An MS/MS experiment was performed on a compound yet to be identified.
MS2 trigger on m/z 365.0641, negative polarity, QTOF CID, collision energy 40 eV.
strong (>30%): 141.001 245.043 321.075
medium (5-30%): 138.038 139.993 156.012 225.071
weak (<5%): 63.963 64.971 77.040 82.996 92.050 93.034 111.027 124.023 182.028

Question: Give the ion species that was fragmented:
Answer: [M-H]-
Question: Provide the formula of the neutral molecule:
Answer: C16H18N2O4S2
Question: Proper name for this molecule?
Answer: 4-({4-[(thiophen-2-yl)methyl]piperazin-1-yl}sulfonyl)benzoic acid
Question: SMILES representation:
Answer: O=C(O)c1ccc(S(=O)(=O)N2CCN(Cc3cccs3)CC2)cc1
